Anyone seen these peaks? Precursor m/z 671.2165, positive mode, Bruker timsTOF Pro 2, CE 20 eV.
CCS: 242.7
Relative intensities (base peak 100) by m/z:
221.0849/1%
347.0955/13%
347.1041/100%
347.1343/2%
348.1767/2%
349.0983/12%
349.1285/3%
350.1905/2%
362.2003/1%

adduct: [2M+Na]+
formula: C15H20N2O4S
smiles: O=C1OCCC1N1CCCC(NS(=O)(=O)c2ccccc2)C1
name: N-[1-(2-oxooxolan-3-yl)piperidin-3-yl]benzenesulfonamide
